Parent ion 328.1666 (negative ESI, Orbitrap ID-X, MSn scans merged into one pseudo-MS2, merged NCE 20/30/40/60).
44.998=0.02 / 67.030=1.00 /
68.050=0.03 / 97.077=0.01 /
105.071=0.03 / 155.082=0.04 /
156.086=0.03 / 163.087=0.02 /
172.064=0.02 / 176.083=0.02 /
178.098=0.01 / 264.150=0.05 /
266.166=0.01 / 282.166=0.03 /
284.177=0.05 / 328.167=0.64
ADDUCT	[M-H]-
NEUTRAL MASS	329.1739
CANDIDATE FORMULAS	C18H23N3O3 (-0.2 ppm), C10H27N5O5S (+1.8 ppm), C11H20FN9O2 (+4.5 ppm); 16 CHNOPSFCl formulas within 5 ppm
FORMULA	C18H23N3O3
SMILES	Cc1ccccc1CNC1CC(Cn2cc(C(=O)O)cn2)CC1O
